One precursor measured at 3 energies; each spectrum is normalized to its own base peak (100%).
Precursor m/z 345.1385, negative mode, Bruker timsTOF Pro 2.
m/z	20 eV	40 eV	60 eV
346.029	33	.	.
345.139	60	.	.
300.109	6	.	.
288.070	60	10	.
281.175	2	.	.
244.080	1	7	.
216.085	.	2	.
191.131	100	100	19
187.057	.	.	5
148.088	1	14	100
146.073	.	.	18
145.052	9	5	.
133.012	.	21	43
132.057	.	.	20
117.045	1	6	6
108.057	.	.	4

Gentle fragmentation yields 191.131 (C10H15N4-) as the main ion, while stronger fragmentation makes 148.088 (C8H10N3-) the main ion.
So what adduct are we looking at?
[M-H]-
Exercise: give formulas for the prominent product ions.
288.070 C13H12N4O2S-, 191.131 C10H15N4-, 148.088 C8H10N3-, 146.073 C8H8N3-, 132.057 C7H6N3-
Empirical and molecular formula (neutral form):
C17H22N4O2S
Write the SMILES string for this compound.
Cc1n[nH]c(C2CN(S(=O)(=O)Cc3ccccc3)CC2C2CC2)n1
Common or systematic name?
5-[(3S,4S)-4-cyclopropyl-1-phenylmethanesulfonylpyrrolidin-3-yl]-3-methyl-1H-1,2,4-triazole
